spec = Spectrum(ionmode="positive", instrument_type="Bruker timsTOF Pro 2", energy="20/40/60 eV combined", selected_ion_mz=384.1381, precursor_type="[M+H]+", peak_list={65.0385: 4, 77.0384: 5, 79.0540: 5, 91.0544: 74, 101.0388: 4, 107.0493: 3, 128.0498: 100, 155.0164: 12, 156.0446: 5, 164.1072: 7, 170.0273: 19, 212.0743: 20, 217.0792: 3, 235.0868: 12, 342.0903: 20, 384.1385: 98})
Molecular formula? C20H21N3O3S. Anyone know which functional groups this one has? amide; sulfonamide; benzene ring; pyridine. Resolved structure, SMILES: CC(C)NS(=O)(=O)c1cccc(CNC(=O)c2ccc3ccccc3n2)c1.
